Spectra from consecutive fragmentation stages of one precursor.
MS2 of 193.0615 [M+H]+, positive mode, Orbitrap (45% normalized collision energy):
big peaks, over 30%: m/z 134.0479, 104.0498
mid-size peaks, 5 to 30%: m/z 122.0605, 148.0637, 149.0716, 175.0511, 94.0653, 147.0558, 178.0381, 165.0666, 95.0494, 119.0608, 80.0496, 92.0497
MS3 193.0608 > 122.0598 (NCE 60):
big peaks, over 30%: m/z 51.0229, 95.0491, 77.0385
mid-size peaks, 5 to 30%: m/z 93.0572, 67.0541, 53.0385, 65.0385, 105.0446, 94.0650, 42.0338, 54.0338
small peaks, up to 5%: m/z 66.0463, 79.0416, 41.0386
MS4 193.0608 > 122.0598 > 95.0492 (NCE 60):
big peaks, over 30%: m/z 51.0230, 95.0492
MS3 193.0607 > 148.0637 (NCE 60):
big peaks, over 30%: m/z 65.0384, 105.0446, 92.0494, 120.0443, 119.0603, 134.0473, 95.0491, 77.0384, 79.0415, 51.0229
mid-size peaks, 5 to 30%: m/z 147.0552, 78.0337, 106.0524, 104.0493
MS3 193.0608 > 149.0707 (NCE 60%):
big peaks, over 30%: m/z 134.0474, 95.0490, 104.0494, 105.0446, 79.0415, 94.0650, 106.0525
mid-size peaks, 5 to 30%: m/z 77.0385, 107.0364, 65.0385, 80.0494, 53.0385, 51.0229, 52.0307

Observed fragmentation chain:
C9H9N2O3+ -(CHO2)-> C8H8N2O+
C9H9N2O3+ -(CO2)-> C8H9N2O+
Formula	C9H8N2O3
Smiles	Cn1ncc2cc(C(=O)O)cc(O)c21
